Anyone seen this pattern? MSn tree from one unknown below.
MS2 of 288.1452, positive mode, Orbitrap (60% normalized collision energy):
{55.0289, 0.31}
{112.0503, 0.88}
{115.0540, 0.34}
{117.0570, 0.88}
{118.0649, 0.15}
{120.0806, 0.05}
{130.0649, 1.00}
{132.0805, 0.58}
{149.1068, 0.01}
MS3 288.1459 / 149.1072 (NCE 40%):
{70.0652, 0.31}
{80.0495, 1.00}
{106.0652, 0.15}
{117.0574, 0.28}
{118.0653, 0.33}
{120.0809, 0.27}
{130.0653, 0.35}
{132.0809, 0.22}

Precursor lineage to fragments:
C14H18N5O2+, minus C5H5N3O2 gives C9H13N2+
Which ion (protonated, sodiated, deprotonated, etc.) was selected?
[M+H]+
MolecularFormula:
C14H17N5O2
Translate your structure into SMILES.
n1cccc(C2CCCN2C(=O)Cn2ncn(C)c2=O)c1
